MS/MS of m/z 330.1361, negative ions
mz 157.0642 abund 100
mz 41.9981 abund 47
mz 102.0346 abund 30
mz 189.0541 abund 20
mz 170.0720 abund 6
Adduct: [M-H]-. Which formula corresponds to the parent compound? C19H17N5O. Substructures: amide; nitrile; benzene ring. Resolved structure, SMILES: Cn1c(CCNC(=O)c2cccc(C#N)c2)nnc1-c1ccccc1. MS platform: Orbitrap ID-X. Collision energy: 60% (normalized).
